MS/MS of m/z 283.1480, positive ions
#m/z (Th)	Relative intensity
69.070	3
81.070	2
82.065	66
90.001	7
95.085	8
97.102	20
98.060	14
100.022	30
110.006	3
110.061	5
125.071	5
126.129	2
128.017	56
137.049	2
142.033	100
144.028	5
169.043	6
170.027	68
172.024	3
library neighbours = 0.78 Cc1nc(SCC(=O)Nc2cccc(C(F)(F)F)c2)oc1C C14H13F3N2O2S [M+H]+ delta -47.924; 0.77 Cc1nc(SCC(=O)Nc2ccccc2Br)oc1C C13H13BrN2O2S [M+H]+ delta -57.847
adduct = [M+H]+
neutral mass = 282.1402
candidate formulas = C7H22N8S2 (-0.6 ppm), C14H22N2O2S (+1.9 ppm), C11H20F2N2O4 (+5.7 ppm); 21 CHNOPSFCl formulas within 10 ppm
formula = C14H22N2O2S
precursor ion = C14H23N2O2S+
fragments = 170.027 C7H8NO2S+; 142.033 C6H8NOS+; 128.017 C5H6NOS+; 100.022 C4H6NS+; 82.065 C5H8N+
smiles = c1(C)oc(SCC(=O)NC2CCC(C)CC2)nc1C
name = 2-[(4,5-dimethyl-1,3-oxazol-2-yl)sulfanyl]-N-(4-methylcyclohexyl)acetamide
instrument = Bruker timsTOF Pro 2
collision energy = 40 eV
ccs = 171.4
